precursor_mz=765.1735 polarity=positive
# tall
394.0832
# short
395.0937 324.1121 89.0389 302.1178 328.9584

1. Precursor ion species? [2M+Na]+
2. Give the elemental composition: C18H17N3O4S
3. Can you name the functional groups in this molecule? amide, sulfone, benzene ring
4. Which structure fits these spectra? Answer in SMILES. Cn1nc(CC(=O)Nc2ccc(S(C)(=O)=O)cc2)c2ccccc2c1=O
5. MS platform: Bruker timsTOF Pro 2
6. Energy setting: stepped 20/40/60 eV
